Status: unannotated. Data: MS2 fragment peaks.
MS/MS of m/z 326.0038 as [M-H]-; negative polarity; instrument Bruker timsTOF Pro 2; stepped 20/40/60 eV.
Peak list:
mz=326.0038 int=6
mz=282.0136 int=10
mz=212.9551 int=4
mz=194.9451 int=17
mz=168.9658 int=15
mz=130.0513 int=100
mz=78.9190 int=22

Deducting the [M-H]- adduct from the precursor gives 326.0038 + 1.0073 = 327.0111 Da.
The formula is C13H14BrNO4 (+1.4 ppm, RDBE 7).
The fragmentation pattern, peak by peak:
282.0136 C12H13BrNO2-, loss of carbon dioxide (CO2)
194.9451 C8H4BrO-, loss of C5H9NO3
168.9658 C7H6Br-, loss of C6H7NO4
130.0513 C5H8NO3-, loss of C8H5BrO
78.9190 Br-, loss of C13H13NO4; bromide
Likely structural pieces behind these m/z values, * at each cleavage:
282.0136 *C1COCCN1C(=O)Cc1cccc(Br)c1
194.9451 *C(=O)Cc1cccc(Br)c1
168.9658 *Cc1cccc(Br)c1
130.0513 *N1CCOCC1C(=O)O
Confirmed: O=C(O)C1COCCN1C(=O)Cc1cccc(Br)c1 (C13H14BrNO4).
